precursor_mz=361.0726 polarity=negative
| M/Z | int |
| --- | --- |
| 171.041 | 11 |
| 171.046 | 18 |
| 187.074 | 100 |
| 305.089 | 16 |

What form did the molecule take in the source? [M+Cl]-. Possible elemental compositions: C16H14F4N2O (-3.1 ppm), C12H16FN6O2P (-7.5 ppm), C10H19FN4O5S (-8.6 ppm), C14H14N8S (-9.2 ppm); 65 CHNOPSFCl formulas within 10 ppm. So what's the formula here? C16H14F4N2O. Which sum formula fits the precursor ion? C16H14ClF4N2O-. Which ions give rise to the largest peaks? 305.089 C16H12F3N2O-, 187.074 C10H10F3-. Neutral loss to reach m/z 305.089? ClFH2. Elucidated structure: CCC(C(=O)Nc1ccncc1F)c1cccc(C(F)(F)F)c1. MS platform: Bruker timsTOF Pro 2. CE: 40 eV. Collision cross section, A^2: 180.8.
